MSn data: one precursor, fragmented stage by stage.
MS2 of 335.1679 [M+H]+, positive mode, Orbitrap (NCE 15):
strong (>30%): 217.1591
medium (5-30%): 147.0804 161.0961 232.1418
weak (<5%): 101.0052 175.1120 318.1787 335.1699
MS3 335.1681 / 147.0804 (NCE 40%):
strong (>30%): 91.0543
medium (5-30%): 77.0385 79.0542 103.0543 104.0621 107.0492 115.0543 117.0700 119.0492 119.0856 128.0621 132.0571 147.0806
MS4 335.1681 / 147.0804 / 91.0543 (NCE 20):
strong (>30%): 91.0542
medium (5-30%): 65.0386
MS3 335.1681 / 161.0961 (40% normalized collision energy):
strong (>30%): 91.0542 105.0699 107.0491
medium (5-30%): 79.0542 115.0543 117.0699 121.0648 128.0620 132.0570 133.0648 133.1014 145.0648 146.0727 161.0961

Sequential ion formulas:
C19H27O3S+, minus C9H16O2S gives C10H11O+, minus C3H4O gives C7H7+
C19H27O3S+, minus C8H14O2S gives C11H13O+
Formula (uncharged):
C19H26O3S
Class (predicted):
Lipids and lipid-like molecules > Prenol lipids > Sesquiterpenoids
Pathway/superclass/class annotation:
Terpenoids > Sesquiterpenoids > Eremophilane sesquiterpenoids
Write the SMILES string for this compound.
CC1C(OC(=O)C=CSC)CCC2=CC(=O)C(=C(C)C)CC21C
Identity:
Ues7BS5jmk
Which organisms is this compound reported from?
Petasites hybridus
